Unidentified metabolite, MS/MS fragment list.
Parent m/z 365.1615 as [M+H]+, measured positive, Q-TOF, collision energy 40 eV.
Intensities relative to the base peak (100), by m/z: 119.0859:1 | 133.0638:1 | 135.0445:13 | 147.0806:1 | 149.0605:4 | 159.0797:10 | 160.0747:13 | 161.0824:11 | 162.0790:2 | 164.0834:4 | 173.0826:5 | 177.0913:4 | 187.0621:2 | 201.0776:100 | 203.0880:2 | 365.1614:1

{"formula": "C20H20N4O3", "smiles": "CC1(C)Cc2cccc(OCC(=O)Nc3ccc(-c4nnc[nH]4)cc3)c2O1"}
